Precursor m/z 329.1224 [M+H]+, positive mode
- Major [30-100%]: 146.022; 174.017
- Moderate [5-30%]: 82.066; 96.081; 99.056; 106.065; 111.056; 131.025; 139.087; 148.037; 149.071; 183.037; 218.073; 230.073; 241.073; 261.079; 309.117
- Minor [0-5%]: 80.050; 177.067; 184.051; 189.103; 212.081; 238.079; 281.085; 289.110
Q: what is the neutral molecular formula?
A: C14H15F3N4O2
Q: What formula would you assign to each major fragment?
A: 309.117 C14H15F2N4O2+; 261.079 C12H10FN4O2+; 241.073 C12H9N4O2+; 174.017 C7H3F3NO+; 149.071 C8H9N2O+; 148.037 C6H5F3N+; 146.022 C6H3F3N+; 96.081 C6H10N+
Q: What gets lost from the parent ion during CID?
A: FH (hydrogen fluoride) to 309.117
Q: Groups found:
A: amide, urea, pyridine, piperidine, trifluoromethyl
Q: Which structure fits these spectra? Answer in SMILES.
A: CN1C(=O)NC2CN(C(=O)c3ccncc3C(F)(F)F)CCC21
Q: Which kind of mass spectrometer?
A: Bruker timsTOF Pro 2
Q: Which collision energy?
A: 40 eV
Q: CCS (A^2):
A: 169.7
